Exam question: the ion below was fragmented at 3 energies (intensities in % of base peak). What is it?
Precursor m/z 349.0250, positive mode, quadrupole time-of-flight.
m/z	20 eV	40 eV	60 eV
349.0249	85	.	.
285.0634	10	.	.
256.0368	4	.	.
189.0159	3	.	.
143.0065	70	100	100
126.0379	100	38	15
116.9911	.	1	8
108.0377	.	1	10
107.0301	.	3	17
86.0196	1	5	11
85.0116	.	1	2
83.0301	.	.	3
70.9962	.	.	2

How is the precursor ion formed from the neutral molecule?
[M+H]+
Fragment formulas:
143.0065 C7H5ClF+; 107.0301 C7H4F+
Give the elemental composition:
C13H14ClFN2O2S2
Suggested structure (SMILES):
Cc1nc(CNS(=O)(=O)Cc2ccc(F)c(Cl)c2)sc1C
